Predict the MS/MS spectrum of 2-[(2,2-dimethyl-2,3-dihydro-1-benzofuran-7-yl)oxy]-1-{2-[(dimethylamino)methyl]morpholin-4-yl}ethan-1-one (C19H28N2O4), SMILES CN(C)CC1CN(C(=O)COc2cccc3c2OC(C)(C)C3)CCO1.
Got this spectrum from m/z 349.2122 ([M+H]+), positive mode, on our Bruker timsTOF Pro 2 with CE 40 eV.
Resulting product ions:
(88.076 100%)
(84.081 65%)
(135.044 44%)
(177.091 34%)
(100.076 24%)
(145.134 21%)
(349.212 19%)
(128.071 14%)
(164.084 11%)
(142.086 10%)
(86.060 10%)
(149.060 9%)
(102.092 9%)
(248.129 8%)
(331.201 8%)
(98.060 8%)
Collision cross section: 181.0
